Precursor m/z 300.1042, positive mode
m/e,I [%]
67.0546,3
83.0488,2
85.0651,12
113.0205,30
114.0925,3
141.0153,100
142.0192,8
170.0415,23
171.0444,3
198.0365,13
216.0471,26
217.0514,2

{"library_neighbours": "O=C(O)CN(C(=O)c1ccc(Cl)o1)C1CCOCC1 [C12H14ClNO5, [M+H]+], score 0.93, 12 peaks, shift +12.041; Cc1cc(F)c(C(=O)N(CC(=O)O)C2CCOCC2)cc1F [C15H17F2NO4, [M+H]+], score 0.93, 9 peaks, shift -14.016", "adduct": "[M+H]+", "formula": "C14H15F2NO4", "smiles": "O=C(O)CN(C(=O)c1cc(F)ccc1F)C1CCOCC1", "name": "2-[1-(2,5-difluorophenyl)-N-(oxan-4-yl)formamido]acetic acid", "instrument": "Bruker timsTOF Pro 2", "collision_energy": "stepped 20/40/60 eV", "ccs": "158.8"}
